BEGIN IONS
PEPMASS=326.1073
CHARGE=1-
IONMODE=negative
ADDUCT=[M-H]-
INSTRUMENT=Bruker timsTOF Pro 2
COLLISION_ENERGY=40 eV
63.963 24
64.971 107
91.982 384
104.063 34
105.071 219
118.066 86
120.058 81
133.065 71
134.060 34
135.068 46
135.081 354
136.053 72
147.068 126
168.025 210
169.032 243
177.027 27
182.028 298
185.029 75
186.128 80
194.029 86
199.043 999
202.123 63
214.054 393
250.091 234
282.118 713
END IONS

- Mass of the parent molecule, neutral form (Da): 327.1140
- Which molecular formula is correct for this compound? C15H21NO5S
- Identify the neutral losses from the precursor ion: CO2 (carbon dioxide) to 282.118
- Structure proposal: CC1CN(S(=O)(=O)c2c(C)cc(C)cc2OC)CC1C(=O)O
- Library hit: rac-(3R,4R)-1-(2-methoxy-4,6-dimethylbenzenesulfonyl)-4-methylpyrrolidine-3-carboxylic acid
